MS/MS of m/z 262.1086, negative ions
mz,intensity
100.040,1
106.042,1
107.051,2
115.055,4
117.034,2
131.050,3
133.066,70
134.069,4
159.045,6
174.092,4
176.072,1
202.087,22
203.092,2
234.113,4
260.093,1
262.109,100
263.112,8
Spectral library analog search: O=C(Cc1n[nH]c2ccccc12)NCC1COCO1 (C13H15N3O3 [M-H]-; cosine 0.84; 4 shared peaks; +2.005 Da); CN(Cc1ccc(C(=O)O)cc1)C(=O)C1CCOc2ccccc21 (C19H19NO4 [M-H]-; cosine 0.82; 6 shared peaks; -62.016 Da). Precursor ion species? [M-H]-. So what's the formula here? C14H17NO4. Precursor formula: C14H16NO4-. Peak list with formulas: 234.113 C13H16NO3-; 202.087 C12H12NO2-; 174.092 C11H12NO-; 159.045 C10H7O2-; 133.066 C9H9O-. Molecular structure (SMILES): O=C(NC1COCC1O)C1CCc2ccccc2O1. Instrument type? Bruker timsTOF Pro 2. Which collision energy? stepped 20/40/60 eV. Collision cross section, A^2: 161.4.
